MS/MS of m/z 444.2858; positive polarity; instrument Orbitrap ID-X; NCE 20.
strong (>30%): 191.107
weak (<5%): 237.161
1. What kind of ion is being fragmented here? [M+H]+
2. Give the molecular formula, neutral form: C25H37N3O4
3. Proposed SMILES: CCOc1cc2c(cc1CNC(=O)N1CCC(CC(=O)NC3CCCC3)CC1)OC(C)C2
